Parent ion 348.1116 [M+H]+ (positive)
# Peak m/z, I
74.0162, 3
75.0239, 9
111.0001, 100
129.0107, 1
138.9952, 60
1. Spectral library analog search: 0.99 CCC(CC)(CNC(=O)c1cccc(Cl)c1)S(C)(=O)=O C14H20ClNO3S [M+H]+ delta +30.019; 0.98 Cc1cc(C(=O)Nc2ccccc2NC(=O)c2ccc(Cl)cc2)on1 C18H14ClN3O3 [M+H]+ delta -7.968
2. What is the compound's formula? C17H18ClN3O3
3. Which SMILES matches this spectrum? O=C(Cc1ccon1)N1CCCN(C(=O)c2ccc(Cl)cc2)CC1
4. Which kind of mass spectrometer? Bruker timsTOF Pro 2
5. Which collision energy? 60 eV
6. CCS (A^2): 174.5
